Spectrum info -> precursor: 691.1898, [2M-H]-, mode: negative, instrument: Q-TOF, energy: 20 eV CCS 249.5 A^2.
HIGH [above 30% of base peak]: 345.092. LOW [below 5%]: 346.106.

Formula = C17H18N2O4S
